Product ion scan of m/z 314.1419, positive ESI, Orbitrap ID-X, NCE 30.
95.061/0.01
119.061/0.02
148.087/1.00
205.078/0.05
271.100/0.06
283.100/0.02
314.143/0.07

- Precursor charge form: [M+H]+
- Formula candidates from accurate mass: C16H16FN5O (+2.3 ppm), C8H23N7O2S2 (-2.7 ppm), C16H24FNS2 (+3.8 ppm); 17 CHNOPSFCl formulas within 5 ppm
- So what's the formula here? C16H16FN5O
- Major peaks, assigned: 205.078 C11H10FN2O+, 148.087 C8H10N3+
- Any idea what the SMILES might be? Cc1ccc(N2CC(N(C)c3nc4ccc(F)cc4o3)C2)nn1
- Which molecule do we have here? 6-fluoro-N-methyl-N-[1-(6-methylpyridazin-3-yl)azetidin-3-yl]-1,3-benzoxazol-2-amine
